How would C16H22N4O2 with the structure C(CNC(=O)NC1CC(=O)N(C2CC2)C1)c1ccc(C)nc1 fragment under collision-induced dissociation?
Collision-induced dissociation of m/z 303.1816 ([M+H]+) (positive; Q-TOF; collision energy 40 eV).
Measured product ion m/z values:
(68.0501;93) C4H6N+
(82.0655;114) C5H8N+
(96.0450;48) C5H6NO+
(96.0812;999) C6H10N+
(99.0921;24) C5H11N2+
(107.0733;230) C7H9N+
(120.0812;908) C8H10N+
(124.0762;849) C7H10NO+
(137.1076;77) C8H13N2+
(163.0870;876) C9H11N2O+
(180.1136;72) C9H14N3O+
